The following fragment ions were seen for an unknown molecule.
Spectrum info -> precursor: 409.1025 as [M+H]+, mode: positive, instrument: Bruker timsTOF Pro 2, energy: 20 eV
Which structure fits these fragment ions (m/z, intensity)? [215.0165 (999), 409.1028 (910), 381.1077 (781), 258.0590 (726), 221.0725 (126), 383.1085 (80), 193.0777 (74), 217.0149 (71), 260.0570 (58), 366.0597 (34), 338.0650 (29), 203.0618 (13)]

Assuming [M+H]+, subtracting the adduct gives 409.1025 - 1.0073 = 408.0952 Da for the neutral.
Formula: C22H17FN2O3S, +2.0 ppm, RDBE 15 (one of 223 candidates at 10 ppm).
Main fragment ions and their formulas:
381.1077 C21H18FN2O2S+, loss of carbon monoxide (CO)
366.0597 C20H13FNO3S+, loss of C2H5N
260.0570 C14H11FNOS+, loss of C8H7NO2
221.0725 C11H10FN2O2+, loss of C11H8OS
215.0165 C12H7O2S+, loss of C10H11FN2O
193.0777 C10H10FN2O+, loss of C12H8O2S
Substructures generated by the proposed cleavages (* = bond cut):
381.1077 *NCCN(C(=O)c1cc2c(s1)-c1ccccc1OC2)C(*)c1ccccc1F
366.0597 *C(=O)C(c1ccccc1F)N(*)C(=O)c1cc2c(s1)-c1ccccc1OC2
221.0725 *C(=O)N1CCNC(=O)C1c1ccccc1F
215.0165 *C(=O)c1cc2c(s1)-c1ccccc1OC2
Record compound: 3-(2-fluorophenyl)-4-{4H-thieno[3,2-c]chromene-2-carbonyl}piperazin-2-one [C22H17FN2O3S] c1ccc2c(c1)-c1sc(C(=O)N3CCNC(=O)C3c3ccccc3F)cc1CO2
